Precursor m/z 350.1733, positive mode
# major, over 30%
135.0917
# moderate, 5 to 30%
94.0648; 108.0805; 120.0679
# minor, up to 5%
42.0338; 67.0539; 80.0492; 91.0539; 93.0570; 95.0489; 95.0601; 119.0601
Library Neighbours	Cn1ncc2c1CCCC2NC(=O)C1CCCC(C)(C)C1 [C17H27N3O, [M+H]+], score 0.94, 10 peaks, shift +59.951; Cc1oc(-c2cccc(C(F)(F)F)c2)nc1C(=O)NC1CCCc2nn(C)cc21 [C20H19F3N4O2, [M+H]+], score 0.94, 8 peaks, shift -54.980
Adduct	[M+H]+
Formula	C17H24ClN5O
Precursor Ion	C17H25ClN5O+
Smiles	Cn1cc(CNC2CC(Cn3cc(Cl)cn3)CC2O)c(C2CC2)n1
Instrument	Orbitrap ID-X
Collision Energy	stepped or merged NCE 15/20/60
